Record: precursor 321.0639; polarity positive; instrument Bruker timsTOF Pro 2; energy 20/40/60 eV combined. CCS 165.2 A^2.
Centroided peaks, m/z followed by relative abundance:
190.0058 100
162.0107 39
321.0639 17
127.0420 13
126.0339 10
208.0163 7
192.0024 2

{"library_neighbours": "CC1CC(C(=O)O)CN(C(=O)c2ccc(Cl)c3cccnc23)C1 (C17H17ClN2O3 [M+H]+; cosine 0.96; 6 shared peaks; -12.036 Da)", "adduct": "[M+H]+", "formula": "C15H13ClN2O4", "smiles": "O=C(O)C1CN(C(=O)c2ccc(Cl)c3cccnc23)CCO1", "name": "4-(5-chloroquinoline-8-carbonyl)morpholine-2-carboxylic acid"}
